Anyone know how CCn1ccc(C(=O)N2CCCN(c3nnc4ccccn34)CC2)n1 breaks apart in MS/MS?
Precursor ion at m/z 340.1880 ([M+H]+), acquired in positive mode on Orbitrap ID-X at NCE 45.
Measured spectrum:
strong (>30%): 123.0552 141.0658
medium (5-30%): 95.0239 175.0980 340.1880
weak (<5%): 173.0823 180.1133 244.1194
